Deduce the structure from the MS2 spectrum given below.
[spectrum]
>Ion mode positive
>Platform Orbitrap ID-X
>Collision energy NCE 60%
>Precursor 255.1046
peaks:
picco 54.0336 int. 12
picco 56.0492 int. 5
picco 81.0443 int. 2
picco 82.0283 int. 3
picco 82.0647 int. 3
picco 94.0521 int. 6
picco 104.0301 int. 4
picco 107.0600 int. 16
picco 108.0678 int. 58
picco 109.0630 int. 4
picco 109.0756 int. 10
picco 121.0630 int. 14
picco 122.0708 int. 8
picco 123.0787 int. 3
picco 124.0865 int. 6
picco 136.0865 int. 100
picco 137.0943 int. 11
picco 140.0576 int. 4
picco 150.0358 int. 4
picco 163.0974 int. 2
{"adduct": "[M+H]+", "formula": "C11H12F2N4O", "groups": "aniline nitrogen, pyrimidine", "smiles": "CCc1cc(NCc2cc(C(F)F)on2)ncn1"}
